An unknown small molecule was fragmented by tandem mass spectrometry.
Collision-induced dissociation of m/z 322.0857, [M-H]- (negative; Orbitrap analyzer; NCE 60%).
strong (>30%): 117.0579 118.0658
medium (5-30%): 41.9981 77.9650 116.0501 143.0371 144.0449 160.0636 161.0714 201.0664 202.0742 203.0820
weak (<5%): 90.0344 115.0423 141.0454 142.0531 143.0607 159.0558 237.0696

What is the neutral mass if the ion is [M-H]-? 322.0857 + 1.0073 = 323.0930 Da.
The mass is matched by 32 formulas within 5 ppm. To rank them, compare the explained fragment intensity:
C14H17N3O4S -3.1 ppm, 100%
C12H16F3N3O2S +4.5 ppm, 97%
C14H14FN3O5 +3.8 ppm, 93%
C14H17N3O4S (-3.1 ppm, RDBE 8) gives the best fit to the product ions.
Formulas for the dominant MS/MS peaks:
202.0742 C11H10N2O2-, loss of C3H6NO2S
160.0636 C9H8N2O-, loss of C5H8NO3S
118.0658 C8H8N-, loss of C6H8N2O4S
117.0579 C8H7N-, loss of C6H9N2O4S
77.9650 NO2S-, loss of C14H16N2O2
Everything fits O=C1CC(c2ccc(NS(=O)(=O)N3CCC3)cc2)CC(=O)N1, a C14H17N3O4S molecule.
